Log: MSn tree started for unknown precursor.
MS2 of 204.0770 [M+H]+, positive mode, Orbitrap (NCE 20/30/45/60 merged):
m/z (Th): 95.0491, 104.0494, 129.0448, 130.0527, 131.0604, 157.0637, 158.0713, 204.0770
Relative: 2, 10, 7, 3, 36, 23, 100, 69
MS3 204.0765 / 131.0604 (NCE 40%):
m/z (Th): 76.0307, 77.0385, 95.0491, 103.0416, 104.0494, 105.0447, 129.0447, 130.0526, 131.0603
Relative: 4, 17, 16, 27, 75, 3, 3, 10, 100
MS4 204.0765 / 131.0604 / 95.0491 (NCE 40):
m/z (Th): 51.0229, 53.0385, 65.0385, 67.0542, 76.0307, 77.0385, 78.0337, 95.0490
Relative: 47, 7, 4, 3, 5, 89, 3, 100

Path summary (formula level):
C10H10N3O2+, minus C2H3NO2 gives C8H7N2+
1. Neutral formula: C10H9N3O2
2. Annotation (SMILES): O=C(O)CNc1ncnc2ccccc12
